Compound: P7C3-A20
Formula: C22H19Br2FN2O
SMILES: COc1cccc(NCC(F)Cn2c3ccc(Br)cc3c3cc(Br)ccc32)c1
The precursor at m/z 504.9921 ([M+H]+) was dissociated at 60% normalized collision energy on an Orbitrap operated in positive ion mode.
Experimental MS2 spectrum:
108.056/4 = C7H8O+
130.065/3 = C9H8N+
131.072/3 = C9H9N+
136.075/57 = C8H10NO+
147.067/5 = C9H9NO+
160.076/4 = C10H10NO+
162.091/14 = C10H12NO+
204.081/100
205.089/31
244.984/7
256.983/18 = C13H8BrN+
257.991/4 = C13H9BrN+
281.992/8
284.007/5 = C15H11BrN+
303.006/11
335.902/11 = C13H8Br2N+
